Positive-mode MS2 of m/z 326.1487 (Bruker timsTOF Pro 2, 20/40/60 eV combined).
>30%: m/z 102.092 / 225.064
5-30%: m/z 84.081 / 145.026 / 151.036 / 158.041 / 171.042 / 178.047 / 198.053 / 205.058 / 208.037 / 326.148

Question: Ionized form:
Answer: [M+H]+
Question: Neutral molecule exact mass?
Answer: 325.1402
Question: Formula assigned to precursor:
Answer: C16H19F3N3O+
Question: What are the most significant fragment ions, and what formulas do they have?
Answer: 225.064 C11H8F3N2+, 208.037 C11H5F3N+, 102.092 C5H12NO+
Question: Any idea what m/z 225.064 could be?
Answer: C11H8F3N2+
Question: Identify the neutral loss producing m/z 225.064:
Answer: C5H11NO
Question: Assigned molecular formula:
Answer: C16H18F3N3O
Question: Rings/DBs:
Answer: 8
Question: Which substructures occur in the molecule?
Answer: alcohol, secondary amine, benzene ring, pyrazole, trifluoromethyl
Question: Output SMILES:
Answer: OC1CCC(NCc2c[nH]nc2-c2ccc(C(F)(F)F)cc2)C1
